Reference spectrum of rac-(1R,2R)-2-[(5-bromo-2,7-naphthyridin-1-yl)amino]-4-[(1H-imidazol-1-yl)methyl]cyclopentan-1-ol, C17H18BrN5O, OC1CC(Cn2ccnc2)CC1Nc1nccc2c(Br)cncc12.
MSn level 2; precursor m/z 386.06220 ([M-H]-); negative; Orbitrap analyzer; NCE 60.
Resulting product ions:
-----
67.02989(100%) (C3H3N2-),
78.91866(58%) (Br-),
83.05005(7%) (C5H7O-),
221.96741(21%) (C8H5BrN3-)
-----
